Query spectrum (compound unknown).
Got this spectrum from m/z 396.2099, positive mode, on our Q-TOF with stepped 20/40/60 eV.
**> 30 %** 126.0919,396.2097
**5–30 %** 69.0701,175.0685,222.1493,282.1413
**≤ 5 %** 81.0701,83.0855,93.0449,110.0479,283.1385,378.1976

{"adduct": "[M+H]+", "formula": "C20H27F2N3O3", "smiles": "O=C(Nc1cccc(OCC(F)F)n1)C1CCC(NC(=O)C2CCCC2)CC1"}
